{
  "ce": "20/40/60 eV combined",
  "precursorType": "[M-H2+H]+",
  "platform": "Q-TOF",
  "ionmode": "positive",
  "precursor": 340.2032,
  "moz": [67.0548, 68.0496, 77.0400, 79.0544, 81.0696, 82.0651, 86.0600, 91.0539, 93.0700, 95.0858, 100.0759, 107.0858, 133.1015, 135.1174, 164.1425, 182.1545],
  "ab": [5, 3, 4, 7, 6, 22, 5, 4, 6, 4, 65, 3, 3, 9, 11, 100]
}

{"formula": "C20H27N3O2", "smiles": "c1(NC(=O)CCN2CC(O)CC2C2CCCCC2)ccccc1C#N"}
